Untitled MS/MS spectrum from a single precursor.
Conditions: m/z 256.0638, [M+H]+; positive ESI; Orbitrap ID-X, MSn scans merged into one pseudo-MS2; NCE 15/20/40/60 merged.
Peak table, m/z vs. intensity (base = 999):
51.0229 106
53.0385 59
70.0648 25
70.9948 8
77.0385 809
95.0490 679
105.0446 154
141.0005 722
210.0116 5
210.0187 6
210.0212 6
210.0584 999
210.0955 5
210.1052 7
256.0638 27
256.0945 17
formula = C11H13NO4S
groups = carboxylic acid, sulfonamide, benzene ring, pyrrolidine
smiles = O=C(O)C1CCCN1S(=O)(=O)c1ccccc1
